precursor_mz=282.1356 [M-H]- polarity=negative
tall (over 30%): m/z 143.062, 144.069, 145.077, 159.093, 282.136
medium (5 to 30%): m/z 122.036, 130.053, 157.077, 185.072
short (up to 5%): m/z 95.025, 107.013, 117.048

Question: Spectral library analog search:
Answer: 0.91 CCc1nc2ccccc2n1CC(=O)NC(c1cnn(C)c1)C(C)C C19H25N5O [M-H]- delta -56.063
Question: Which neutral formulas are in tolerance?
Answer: C15H25NS2 (+0.1 ppm), C11H22FNO6 (-0.8 ppm), C15H17N5O (-1.5 ppm), C11H25NO5S (-8.7 ppm); 16 CHNOPSFCl formulas within 10 ppm
Question: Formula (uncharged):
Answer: C15H17N5O
Question: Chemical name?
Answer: 2-(2-ethyl-1H-1,3-benzodiazol-1-yl)-N-(1-methyl-1H-pyrazol-4-yl)acetamide
Question: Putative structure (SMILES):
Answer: CCc1nc2ccccc2n1CC(=O)Nc1cnn(C)c1
Question: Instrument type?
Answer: Bruker timsTOF Pro 2
Question: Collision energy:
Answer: 20/40/60 eV combined
Question: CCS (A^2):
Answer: 172.5
